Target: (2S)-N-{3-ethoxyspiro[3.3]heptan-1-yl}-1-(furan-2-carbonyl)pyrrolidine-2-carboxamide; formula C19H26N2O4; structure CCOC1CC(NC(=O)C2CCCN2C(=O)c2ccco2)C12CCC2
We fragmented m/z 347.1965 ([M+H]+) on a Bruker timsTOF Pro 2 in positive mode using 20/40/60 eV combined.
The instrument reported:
#ProductMz	rel_int	Annotation
164.0718	100.0	C9H10NO2+
95.0134	83.7	C5H3O2+
192.0661	32.4	C10H10NO3+
347.1974	3.7	C19H27N2O4+
